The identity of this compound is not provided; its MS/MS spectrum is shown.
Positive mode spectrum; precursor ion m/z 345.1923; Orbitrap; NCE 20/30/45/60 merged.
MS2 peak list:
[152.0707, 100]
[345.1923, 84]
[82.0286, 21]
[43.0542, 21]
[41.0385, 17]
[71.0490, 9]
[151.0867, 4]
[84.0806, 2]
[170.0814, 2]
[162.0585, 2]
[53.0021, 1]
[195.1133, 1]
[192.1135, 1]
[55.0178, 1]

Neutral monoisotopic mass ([M+H]+): 345.1923 - 1.0073 = 344.1850 Da
Mass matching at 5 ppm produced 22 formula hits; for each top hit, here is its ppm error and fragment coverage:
C18H24N4O3 +0.5 ppm, 99%
C11H24N10OS -1.5 ppm, 99%
C15H25FN4O4 -2.8 ppm, 99%
Result: C18H24N4O3 (+0.5 ppm, RDBE 9). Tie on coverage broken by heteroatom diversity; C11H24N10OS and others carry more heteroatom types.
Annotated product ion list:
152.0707 C8H10NO2+, loss of C10H15N3O
151.0867 C8H11N2O+, loss of C10H14N2O2
82.0286 C4H4NO+, loss of C14H21N3O2
43.0542 C3H7+, loss of C15H18N4O3
41.0385 C3H5+, loss of C15H20N4O3
Bond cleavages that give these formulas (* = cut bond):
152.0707 *C(=O)c1c(C)noc1C(C)C
82.0286 *c1onc(C)c1*
All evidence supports C18H24N4O3 with the connectivity COc1ccnc(N2CCN(C(=O)c3c(C)noc3C(C)C)CC2)c1.
